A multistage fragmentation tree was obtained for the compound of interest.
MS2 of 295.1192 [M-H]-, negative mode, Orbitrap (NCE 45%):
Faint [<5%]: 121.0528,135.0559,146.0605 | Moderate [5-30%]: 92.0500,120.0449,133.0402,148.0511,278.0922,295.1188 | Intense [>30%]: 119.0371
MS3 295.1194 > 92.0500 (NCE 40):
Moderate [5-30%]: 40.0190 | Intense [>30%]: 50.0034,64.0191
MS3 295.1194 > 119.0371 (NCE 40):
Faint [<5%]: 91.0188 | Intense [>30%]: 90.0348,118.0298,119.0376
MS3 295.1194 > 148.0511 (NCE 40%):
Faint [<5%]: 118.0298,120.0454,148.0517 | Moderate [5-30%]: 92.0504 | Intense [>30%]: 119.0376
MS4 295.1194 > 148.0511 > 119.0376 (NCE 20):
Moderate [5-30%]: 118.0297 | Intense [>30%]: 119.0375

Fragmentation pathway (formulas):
C16H15N4O2- -(C10H9N3O2)-> C6H6N-
C16H15N4O2- -(C9H9NO)-> C7H6N3O- -(HN2)-> C7H5NO-
Which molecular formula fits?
C16H16N4O2
Inferred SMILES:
Cc1cc(N=Nc2ccc3c(c2)CCC(=O)N3)c(N)cc1O
